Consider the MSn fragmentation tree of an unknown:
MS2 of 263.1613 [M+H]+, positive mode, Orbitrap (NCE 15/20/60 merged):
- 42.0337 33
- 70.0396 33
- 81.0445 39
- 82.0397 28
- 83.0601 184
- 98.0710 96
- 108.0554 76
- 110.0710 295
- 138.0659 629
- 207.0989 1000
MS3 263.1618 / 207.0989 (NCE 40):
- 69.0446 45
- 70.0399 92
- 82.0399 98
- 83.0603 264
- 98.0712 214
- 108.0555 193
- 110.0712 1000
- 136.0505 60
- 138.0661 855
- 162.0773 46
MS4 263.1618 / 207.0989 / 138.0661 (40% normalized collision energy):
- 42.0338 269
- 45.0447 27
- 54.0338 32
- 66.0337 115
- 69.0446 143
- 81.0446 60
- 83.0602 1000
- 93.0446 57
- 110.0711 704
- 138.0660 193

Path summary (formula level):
C12H19N6O+, minus C4H8 gives C8H11N6O+, minus C2H3N3 gives C6H8N3O+
{"formula": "C12H18N6O", "smiles": "n1(CC(=O)Nc2cc(C)nn2C(C)(C)C)cncn1"}
